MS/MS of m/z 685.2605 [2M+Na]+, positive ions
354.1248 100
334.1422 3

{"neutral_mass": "331.1354", "formula": "C17H21N3O2S", "fragments": "354.1248 C17H21N3NaO2S+", "instrument": "Bruker timsTOF Pro 2", "collision_energy": "20 eV", "ccs": "247.4"}
